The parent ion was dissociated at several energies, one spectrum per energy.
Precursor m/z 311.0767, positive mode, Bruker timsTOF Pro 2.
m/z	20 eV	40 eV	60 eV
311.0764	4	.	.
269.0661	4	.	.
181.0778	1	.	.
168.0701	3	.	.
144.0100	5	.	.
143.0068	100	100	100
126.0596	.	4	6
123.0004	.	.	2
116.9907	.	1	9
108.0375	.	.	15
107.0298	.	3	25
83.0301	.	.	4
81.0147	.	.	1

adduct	[M+H]+
fragments	108.0375 C7H5F+
formula	C15H13ClF2N2O
name	N-(5-{[(4-chloro-2-fluorophenyl)methyl]amino}-2-fluorophenyl)acetamide
smiles	CC(=O)Nc1cc(NCc2ccc(Cl)cc2F)ccc1F
